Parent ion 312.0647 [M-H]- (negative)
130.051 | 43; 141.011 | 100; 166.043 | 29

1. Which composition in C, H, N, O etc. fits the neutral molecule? C14H16ClNO5
2. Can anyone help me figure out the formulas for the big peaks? 166.043 C9H9ClN-, 141.011 C7H6ClO-, 130.051 C5H8NO3-
3. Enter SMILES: C(Oc1ccc(Cl)c(C)c1)C(=O)N1CCOC(C(=O)O)C1
4. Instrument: Bruker timsTOF Pro 2
5. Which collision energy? 40 eV
6. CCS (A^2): 178.4
